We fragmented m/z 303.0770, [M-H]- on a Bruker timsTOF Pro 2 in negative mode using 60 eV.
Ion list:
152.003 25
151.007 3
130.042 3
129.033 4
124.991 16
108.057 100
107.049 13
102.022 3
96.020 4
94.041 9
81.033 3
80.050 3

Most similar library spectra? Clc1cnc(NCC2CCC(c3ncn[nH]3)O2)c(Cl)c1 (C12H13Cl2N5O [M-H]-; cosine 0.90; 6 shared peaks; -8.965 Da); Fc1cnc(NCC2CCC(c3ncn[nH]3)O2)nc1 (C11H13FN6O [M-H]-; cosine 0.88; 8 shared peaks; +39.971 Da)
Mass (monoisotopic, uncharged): 304.0839
Candidate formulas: C14H16F3O2P (+0.9 ppm), C13H13ClN6O (+1.1 ppm), C18H12N2O3 (-1.7 ppm); 62 CHNOPSFCl formulas within 10 ppm
Write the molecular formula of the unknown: C13H13ClN6O
Which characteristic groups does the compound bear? nitrile, pyridine, aryl chloride
What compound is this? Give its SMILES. N#Cc1nc(NCC2CCC(c3ncn[nH]3)O2)ccc1Cl
